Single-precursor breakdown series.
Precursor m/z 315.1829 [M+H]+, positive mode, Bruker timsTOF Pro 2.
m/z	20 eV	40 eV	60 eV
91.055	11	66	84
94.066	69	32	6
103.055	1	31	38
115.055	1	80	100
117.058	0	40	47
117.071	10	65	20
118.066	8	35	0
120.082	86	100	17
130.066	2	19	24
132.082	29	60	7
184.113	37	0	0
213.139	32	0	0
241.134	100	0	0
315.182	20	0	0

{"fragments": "132.082 C9H10N+, 130.066 C9H8N+, 120.082 C8H10N+, 118.066 C8H8N+, 117.071 C9H9+, 117.058 C8H7N+, 115.055 C9H7+, 103.055 C8H7+", "formula": "C17H22N4O2", "smiles": "c1c(C2CC2)nnn1CC(=O)NCC(OCC)c1ccccc1", "name": "2-(4-cyclopropyl-1H-1,2,3-triazol-1-yl)-N-(2-ethoxy-2-phenylethyl)acetamide"}
